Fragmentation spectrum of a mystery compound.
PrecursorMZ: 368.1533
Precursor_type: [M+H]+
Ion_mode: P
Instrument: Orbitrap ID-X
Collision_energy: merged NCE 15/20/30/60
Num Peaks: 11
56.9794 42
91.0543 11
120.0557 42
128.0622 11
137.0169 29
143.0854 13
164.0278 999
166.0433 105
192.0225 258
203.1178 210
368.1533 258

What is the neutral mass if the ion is [M+H]+? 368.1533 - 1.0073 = 367.1460 Da.
For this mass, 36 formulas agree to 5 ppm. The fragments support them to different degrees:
C18H23ClFN3O2 -0.7 ppm, 98%
C16H19F2N5O3 +1.2 ppm, 96%
C19H21N5OS -1.8 ppm, 100%
C16H22FN5O2S -4.9 ppm, 100%
Candidate C19H21N5OS preferred (-1.8 ppm, RDBE 12); candidates such as C16H22FN5O2S achieve the same coverage only with more heteroatom kinds.
Formulas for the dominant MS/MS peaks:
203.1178 C12H15N2O+, loss of C7H7N3S
192.0225 C8H6N3OS+, loss of C11H16N2
166.0433 C7H8N3S+, loss of C12H14N2O
164.0278 C7H6N3S+, loss of C12H16N2O
Fragments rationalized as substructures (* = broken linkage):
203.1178 *C(=O)N1CC(CN)C(c2ccccc2)C1
192.0225 *C(=O)c1cnc(-c2cnn(C)c2)s1
166.0433 *c1cnc(-c2cnn(C)c2)s1
164.0278 *c1cnc(-c2cnn(C)c2)s1
Structure: Cn1cc(-c2ncc(C(=O)N3CC(CN)C(c4ccccc4)C3)s2)cn1 (C19H21N5OS).
